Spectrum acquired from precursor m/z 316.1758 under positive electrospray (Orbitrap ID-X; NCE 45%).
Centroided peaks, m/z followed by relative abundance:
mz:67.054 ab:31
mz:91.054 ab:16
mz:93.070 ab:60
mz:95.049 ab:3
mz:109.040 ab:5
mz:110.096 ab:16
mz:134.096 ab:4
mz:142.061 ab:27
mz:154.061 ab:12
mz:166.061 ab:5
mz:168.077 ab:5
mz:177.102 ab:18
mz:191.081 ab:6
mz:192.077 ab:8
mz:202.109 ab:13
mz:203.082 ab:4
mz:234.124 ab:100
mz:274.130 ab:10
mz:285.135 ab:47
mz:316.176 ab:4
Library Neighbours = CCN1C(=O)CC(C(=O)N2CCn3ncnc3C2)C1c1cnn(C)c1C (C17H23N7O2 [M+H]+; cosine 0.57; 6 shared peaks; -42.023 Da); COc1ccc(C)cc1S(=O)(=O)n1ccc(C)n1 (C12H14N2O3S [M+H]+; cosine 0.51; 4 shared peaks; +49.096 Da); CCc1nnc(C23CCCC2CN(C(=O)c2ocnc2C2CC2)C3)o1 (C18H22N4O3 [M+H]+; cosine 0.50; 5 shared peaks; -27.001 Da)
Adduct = [M+H]+
Neutral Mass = 315.1695
Candidate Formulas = C13H25ClF3N3 (-1.2 ppm), C16H29NOS2 (-1.7 ppm), C16H21N5O2 (-3.2 ppm), C8H23ClFN9O (-4.1 ppm), C14H20F3N5 (+4.6 ppm); 13 CHNOPSFCl formulas within 5 ppm
Formula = C16H21N5O2
Fragments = 285.135 C15H17N4O2+; 234.124 C12H16N3O2+; 93.070 C7H9+
Smiles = N1(c2cc(=O)n(C)c(=O)[nH]2)C2CCC1CC(n1cc(C)cn1)C2
